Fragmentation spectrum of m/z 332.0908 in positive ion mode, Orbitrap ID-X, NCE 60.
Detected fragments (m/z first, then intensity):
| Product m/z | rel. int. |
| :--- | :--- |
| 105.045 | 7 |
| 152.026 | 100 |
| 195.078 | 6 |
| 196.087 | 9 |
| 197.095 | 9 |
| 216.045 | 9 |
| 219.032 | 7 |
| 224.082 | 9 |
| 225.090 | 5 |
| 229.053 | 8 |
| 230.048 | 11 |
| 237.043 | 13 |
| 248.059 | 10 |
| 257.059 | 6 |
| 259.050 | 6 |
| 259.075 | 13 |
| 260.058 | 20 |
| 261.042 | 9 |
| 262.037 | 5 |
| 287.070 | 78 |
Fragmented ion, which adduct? [M+H]+
Neutral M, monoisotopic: 331.0836
Which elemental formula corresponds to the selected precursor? C15H15ClN5O2+
Which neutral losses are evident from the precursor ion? CH3NO (formamide (or NH3 + CO)) to 287.070
Which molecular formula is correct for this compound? C15H14ClN5O2
Anyone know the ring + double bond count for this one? 11
Proposed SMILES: c12c(C)nn(CC(N)=O)c(=O)c1nn(-c1ccccc1Cl)c2C
